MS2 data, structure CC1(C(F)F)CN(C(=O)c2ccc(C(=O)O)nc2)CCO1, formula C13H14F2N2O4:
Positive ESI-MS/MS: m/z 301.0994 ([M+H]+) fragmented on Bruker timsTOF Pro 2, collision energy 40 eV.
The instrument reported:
mz: [70.0289,158.0616,178.0681,255.0938]
intensity: [12,5,100,6]
Ion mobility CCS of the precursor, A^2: 164.0
